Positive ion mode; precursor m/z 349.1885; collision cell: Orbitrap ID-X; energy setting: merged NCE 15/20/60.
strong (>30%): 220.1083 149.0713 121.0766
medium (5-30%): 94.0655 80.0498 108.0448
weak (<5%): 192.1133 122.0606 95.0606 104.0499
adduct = [M+H]+
formula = C17H24N4O4
smiles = CN(CC(=O)N1CCCC(C(=O)O)C1)C(=O)C1CC1c1cnn(C)c1
